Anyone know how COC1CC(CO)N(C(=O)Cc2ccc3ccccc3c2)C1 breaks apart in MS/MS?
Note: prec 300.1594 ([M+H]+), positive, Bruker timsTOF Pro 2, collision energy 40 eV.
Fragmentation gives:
strong (>30%): 141.0706 [C11H9+]
medium (5-30%): 82.0657 [C5H8N+] 100.0762 [C5H10NO+] 114.0918 [C6H12NO+] 115.0550 132.1024 [C6H14NO2+]
weak (<5%): 80.0500 [C5H6N+]
Collision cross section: 171.2
